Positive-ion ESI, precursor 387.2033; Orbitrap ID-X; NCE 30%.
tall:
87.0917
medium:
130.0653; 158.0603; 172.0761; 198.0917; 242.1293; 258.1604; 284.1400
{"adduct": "[M+H]+", "neutral_mass": "386.1954", "formula": "C20H26N4O4", "groups": "ester, amide, methoxy, urea, benzene ring, indole, piperazine", "smiles": "COC(=O)C(C)NC(=O)N1CCN(C(=O)CCc2c[nH]c3ccccc23)CC1"}
